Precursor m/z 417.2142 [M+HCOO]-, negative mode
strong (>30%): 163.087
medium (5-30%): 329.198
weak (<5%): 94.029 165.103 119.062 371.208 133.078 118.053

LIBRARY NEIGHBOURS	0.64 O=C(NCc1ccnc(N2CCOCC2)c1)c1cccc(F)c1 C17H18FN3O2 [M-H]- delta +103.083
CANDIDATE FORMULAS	C20H28N4O3 (-0.4 ppm), C17H29FN4O4 (-3.5 ppm), C11H33N8O2PS (-6.7 ppm); 50 CHNOPSFCl formulas within 10 ppm
FORMULA	C20H28N4O3
FRAGMENTS	329.198 C18H25N4O2-, 163.087 C9H11N2O-, 94.029 C5H4NO-
GROUPS	amide, pyridine, morpholine, pyrrolidine
SMILES	CC(=O)N1CC2CCCC(NC(=O)c3cncc(N4CCOCC4)c3)C2C1
INSTRUMENT	Bruker timsTOF Pro 2
COLLISION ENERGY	60 eV
CCS	204.7
